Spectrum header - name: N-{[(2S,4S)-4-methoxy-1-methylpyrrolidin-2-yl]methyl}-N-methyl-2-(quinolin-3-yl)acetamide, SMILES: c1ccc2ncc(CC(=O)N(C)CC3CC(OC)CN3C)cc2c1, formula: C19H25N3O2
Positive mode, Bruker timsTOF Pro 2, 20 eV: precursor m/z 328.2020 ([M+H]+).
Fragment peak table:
strong (>30%): 159.150 [C8H19N2O+] 170.060 [C11H8NO+] 328.203 [C19H26N3O2+]
medium (5-30%): 128.107 [C7H14NO+]
weak (<5%): 94.066 [C6H8N+]
Collision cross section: 179.2
